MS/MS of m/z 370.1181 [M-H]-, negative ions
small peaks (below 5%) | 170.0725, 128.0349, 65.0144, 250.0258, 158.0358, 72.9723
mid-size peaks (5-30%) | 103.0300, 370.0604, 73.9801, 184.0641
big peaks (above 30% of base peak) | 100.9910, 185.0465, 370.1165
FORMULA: C17H18ClN7O
FRAGMENTS: 185.0465 C9H5N4O-, 184.0641 C8H11ClN3-, 103.0300 C6H3N2-, 100.9910 C3H2ClN2-, 65.0144 C3HN2-
SMILES: C(=O)(Nc1cn[nH]c1-c1ccccn1)c1nn(C2CCNCC2)cc1Cl
INSTRUMENT: Orbitrap ID-X, MSn scans merged into one pseudo-MS2
COLLISION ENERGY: merged NCE 20/30/40/60
